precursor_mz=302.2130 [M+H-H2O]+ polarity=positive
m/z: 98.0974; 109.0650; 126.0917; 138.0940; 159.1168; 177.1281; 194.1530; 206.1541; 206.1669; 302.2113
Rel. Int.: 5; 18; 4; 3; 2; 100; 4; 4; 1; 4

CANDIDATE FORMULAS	C12H29N7OS (+2.7 ppm), C17H26FN5 (-2.9 ppm), C19H29NO3 (+4.8 ppm), C16H33NO3S (-5.7 ppm), C12H26FN7O2 (+9.7 ppm); 11 CHNOPSFCl formulas within 10 ppm
FORMULA	C19H29NO3
FRAGMENTS	177.1281 C12H17O+; 109.0650 C7H9O+; 98.0974 C6H12N+
SMILES	CCc1ccc(C2CC(C)CCN2C(=O)CC2(O)CCCC2)o1
INSTRUMENT	Bruker timsTOF Pro 2
COLLISION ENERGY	20 eV
CCS	174.9
